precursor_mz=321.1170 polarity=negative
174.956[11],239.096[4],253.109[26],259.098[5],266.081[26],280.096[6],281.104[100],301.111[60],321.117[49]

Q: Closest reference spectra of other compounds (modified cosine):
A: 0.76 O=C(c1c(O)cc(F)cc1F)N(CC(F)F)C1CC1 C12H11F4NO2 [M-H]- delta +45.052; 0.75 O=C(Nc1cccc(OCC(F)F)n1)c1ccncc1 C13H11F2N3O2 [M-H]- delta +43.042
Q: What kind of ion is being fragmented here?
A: [M-H]-
Q: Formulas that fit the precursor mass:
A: C15H16F2N4O2 (+0.4 ppm), C10H22N6O2S2 (-0.9 ppm), C12H20ClF5N2 (+2.4 ppm), C10H17ClF2N8 (+3.1 ppm), C10H16F6N4O (+4.5 ppm); 25 CHNOPSFCl formulas within 5 ppm
Q: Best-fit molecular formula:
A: C15H16F2N4O2
Q: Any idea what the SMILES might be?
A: CC(=O)Nc1cc(C(=O)Nc2cnn(C)c2C(F)F)ccc1C
Q: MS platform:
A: Orbitrap ID-X
Q: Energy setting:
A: NCE 20
